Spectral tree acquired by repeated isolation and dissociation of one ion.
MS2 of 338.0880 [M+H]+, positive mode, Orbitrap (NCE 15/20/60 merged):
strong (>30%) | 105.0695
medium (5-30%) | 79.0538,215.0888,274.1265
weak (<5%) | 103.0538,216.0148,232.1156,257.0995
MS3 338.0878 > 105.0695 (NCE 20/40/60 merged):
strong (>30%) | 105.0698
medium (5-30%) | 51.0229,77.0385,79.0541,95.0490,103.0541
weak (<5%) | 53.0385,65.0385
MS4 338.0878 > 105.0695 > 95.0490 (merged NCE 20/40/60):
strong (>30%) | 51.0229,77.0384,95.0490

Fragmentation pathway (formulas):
C16H20NO3S2+ -(C8H11NO3S2)-> C8H9+
Question: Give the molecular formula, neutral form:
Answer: C16H19NO3S2
Question: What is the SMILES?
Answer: CC(=O)c1ccc(CCNS(=O)(=O)Cc2cccc(C)c2)s1
